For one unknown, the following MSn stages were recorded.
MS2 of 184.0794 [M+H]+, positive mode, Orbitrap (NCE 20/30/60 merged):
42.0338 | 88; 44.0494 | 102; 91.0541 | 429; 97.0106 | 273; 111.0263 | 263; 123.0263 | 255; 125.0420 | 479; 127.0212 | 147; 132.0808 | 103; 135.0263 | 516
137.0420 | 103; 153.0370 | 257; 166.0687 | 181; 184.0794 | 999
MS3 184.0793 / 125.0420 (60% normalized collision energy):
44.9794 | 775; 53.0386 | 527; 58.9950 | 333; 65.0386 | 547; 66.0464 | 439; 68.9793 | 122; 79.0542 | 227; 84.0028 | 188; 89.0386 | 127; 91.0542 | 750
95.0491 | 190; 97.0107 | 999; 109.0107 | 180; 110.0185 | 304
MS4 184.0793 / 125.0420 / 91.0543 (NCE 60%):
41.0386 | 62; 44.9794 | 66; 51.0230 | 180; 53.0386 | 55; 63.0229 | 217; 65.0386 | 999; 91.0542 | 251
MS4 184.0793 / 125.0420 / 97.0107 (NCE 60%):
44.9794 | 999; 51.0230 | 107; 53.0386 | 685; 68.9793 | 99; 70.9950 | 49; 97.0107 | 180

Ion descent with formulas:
C9H14NOS+, minus C2H5NO gives C7H9S+, minus H2S gives C7H7+
C9H14NOS+, minus C2H5NO gives C7H9S+, minus C2H4 gives C5H5S+
Identify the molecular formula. C9H13NOS. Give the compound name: Ulotaront. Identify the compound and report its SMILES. CNCC1OCCc2ccsc21.
